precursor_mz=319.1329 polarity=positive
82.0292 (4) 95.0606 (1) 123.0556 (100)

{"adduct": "[M+H]+", "formula": "C16H19ClN4O", "fragments": "123.0556 C6H7N2O+, 82.0292 C4H4NO+", "name": "1-(2-chlorophenyl)-4-(1,5-dimethyl-1H-pyrazole-4-carbonyl)piperazine", "smiles": "Cc1c(C(=O)N2CCN(c3ccccc3Cl)CC2)cnn1C", "instrument": "Bruker timsTOF Pro 2", "collision_energy": "60 eV", "ccs": "176.9"}
